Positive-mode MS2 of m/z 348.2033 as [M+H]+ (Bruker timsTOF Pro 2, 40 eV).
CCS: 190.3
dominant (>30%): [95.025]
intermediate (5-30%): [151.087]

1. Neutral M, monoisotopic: 347.1957
2. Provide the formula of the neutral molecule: C17H25N5O3
3. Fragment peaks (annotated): 151.087 C8H11N2O+; 95.025 C4H3N2O+
4. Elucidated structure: CC(C)c1nnc(C2COCCN2C(=O)c2cnn(C(C)(C)C)c2)o1
5. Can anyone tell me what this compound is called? 4-(1-tert-butyl-1H-pyrazole-4-carbonyl)-3-[5-(propan-2-yl)-1,3,4-oxadiazol-2-yl]morpholine
